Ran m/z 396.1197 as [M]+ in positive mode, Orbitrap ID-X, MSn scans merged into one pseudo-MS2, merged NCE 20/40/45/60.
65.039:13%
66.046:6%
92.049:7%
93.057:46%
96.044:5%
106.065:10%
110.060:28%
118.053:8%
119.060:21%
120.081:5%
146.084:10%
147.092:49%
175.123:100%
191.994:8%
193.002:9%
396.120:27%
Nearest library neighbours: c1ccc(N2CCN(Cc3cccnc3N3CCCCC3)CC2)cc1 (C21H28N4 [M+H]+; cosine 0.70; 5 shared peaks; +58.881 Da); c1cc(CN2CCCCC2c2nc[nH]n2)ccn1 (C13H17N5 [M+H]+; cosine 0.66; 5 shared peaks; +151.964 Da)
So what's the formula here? C21H22N3OS2+
What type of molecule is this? Benzothiazoles
Please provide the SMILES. CCn1c(=Cc2cccc[n+]2CC)sc(=C2Sc3ccccc3N2C)c1=O
